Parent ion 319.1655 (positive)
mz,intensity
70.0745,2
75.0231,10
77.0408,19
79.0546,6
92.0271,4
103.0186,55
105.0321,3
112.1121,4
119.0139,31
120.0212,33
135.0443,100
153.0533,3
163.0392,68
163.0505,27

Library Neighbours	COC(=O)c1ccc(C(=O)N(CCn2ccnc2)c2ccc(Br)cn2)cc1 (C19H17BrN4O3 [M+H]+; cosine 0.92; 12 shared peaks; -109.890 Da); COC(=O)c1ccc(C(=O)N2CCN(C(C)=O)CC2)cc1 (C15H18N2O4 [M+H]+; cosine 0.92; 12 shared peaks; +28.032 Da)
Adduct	[M+H]+
Neutral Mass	318.1580
Formula	C17H22N2O4
Precursor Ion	C17H23N2O4+
Fragments	163.0392 C9H7O3+, 135.0443 C8H7O2+, 120.0212 C7H4O2+, 119.0139 C7H3O2+, 103.0186 C7H3O+, 92.0271 C6H4O+, 79.0546 C6H7+, 75.0231 C6H3+
Smiles	COC(=O)c1ccc(C(=O)NC(C)C(=O)NC2CCCC2)cc1
Instrument	Bruker timsTOF Pro 2
Collision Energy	60 eV
Ccs	268.7
